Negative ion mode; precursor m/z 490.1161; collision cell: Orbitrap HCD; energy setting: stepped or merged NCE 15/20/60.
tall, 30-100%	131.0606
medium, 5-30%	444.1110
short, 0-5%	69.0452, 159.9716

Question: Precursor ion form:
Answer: [M+HCOO]-
Question: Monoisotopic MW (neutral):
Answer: 445.1185
Question: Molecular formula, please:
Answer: C20H21Cl2N7O
Question: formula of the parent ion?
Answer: C21H22Cl2N7O3-
Question: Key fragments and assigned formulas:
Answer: 444.1110 C20H20Cl2N7O-
Question: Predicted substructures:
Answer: tertiary amine, urea, benzene ring, piperazine, aryl chloride
Question: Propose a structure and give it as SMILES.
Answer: Cc1ccc(-n2nnnc2CN2CCN(C(=O)Nc3ccc(Cl)c(Cl)c3)CC2)cc1
